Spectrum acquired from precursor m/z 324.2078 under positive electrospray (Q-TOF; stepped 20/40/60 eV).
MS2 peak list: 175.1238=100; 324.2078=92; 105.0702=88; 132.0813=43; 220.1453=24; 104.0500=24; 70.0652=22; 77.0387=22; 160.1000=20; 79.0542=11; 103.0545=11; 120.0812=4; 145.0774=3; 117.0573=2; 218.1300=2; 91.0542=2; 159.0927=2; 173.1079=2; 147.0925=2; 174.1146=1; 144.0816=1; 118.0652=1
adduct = [M+H]+
formula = C20H25N3O
smiles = CC(NC(=O)CN1CCN(c2ccccc2)CC1)c1ccccc1
